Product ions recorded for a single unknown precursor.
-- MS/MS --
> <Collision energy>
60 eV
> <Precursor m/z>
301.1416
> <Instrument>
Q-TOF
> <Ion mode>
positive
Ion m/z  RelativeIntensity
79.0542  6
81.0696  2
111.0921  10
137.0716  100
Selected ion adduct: [M+H]+. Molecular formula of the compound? C14H16N6O2. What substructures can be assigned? amide; furan; pyrazole. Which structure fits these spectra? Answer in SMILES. Cc1ccc(-c2nnc(NC(=O)c3c(C)nn(C)c3C)[nH]2)o1.
